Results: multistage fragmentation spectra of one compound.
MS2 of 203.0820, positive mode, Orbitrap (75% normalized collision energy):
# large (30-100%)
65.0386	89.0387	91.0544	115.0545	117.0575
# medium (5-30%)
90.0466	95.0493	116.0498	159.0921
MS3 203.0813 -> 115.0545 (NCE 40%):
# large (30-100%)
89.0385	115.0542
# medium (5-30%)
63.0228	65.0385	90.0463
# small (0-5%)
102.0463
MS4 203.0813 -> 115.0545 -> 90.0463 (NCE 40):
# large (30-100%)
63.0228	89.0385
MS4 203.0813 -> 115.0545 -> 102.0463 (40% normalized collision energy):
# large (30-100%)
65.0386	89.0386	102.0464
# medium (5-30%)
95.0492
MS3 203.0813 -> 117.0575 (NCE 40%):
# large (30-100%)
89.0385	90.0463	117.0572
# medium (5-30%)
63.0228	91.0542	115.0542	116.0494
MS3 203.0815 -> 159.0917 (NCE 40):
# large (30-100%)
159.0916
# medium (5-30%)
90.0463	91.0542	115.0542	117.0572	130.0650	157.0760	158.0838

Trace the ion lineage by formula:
C11H11N2O2+ -(CO2)-> C10H11N2+
{"adduct": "[M+H]+", "formula": "C11H10N2O2", "name": "3,4-dimethylcinnoline-6-carboxylic acid", "smiles": "Cc1nnc2ccc(C(=O)O)cc2c1C"}
